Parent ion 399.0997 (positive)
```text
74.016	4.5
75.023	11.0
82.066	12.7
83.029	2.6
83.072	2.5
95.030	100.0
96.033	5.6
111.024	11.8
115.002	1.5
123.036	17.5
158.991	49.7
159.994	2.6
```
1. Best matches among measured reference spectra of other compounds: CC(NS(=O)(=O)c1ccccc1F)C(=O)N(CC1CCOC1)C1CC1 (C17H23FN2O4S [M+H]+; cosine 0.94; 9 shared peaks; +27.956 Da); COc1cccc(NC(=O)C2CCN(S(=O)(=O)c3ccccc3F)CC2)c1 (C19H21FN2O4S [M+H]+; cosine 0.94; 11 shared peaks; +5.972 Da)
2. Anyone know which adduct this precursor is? [M+H]+
3. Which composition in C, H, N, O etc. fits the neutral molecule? C18H17F3N2O3S
4. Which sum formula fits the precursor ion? C18H18F3N2O3S+
5. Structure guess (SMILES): O=C(Nc1cccc(F)c1F)C1CCN(S(=O)(=O)c2ccccc2F)CC1
6. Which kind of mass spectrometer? Bruker timsTOF Pro 2
7. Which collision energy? 60 eV
8. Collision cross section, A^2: 183.0
